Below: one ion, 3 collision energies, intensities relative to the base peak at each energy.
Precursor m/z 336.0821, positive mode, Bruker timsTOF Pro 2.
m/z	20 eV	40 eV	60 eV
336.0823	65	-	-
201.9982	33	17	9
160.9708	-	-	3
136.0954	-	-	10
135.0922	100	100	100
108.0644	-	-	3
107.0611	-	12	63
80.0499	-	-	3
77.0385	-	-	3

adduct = [M+H]+
fragments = 201.9982 C6H9BrN3+, 135.0922 C8H11N2+, 107.0611 C6H7N2+
formula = C14H18BrN5
smiles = Cc1nc(C)c(Br)c(NCc2cnn3c2CCCC3)n1
name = 5-bromo-2,6-dimethyl-N-({4H,5H,6H,7H-pyrazolo[1,5-a]pyridin-3-yl}methyl)pyrimidin-4-amine
